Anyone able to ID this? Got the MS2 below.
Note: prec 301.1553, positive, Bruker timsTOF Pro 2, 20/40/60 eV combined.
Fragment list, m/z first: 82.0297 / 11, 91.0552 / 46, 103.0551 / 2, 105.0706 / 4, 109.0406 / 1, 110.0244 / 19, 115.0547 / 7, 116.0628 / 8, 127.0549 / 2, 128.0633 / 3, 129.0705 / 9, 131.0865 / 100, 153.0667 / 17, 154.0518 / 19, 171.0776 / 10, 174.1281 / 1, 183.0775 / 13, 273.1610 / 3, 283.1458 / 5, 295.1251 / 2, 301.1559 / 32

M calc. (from [M+H]+): 301.1553 - 1.0073 = 300.1480 Da
How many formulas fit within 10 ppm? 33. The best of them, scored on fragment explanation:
C10H20N8OS -0.2 ppm, 92%
C14H21FN2O4 -1.7 ppm, 92%
C17H20N2O3 +2.1 ppm, 99%
C10H20N8OS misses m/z 174.1281; C17H20N2O3 gets it as C12H16N+.
Going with C17H20N2O3 here - most fragments fit it, +2.1 ppm off, RDBE 9.
Major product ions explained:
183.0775 C8H11N2O3+, loss of C9H10
154.0518 C7H8NO3+, loss of C10H13N
153.0667 C7H9N2O2+, loss of C10H12O
131.0865 C10H11+, loss of C7H10N2O3
110.0244 C5H4NO2+, loss of C12H17NO
91.0552 C7H7+, loss of C10H14N2O3; benzyl/tropylium
82.0297 C4H4NO+, loss of C13H17NO2
Assign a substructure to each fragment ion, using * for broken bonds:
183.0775 *CN(CCO*)C(=O)c1cc(C)no1
131.0865 *CC(*)CCc1ccccc1
110.0244 *C(=O)c1cc(C)no1
91.0552 *Cc1ccccc1
Structure: Cc1cc(C(=O)N2CCOC(CCc3ccccc3)C2)on1 (C17H20N2O3).
